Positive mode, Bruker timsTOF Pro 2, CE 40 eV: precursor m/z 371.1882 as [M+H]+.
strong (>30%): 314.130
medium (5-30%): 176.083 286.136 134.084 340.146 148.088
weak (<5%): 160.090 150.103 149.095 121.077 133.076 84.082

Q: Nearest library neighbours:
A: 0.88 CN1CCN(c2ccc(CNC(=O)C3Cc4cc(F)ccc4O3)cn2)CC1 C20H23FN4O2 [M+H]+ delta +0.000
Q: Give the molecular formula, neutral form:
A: C20H23FN4O2
Q: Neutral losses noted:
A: CH5N (methylamine) to 340.146
Q: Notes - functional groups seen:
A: amide; tertiary amine; benzene ring; pyridine; piperazine; aryl fluoride
Q: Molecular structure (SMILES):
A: CN1CCN(c2cc(CNC(=O)C3Cc4cc(F)ccc4O3)ccn2)CC1
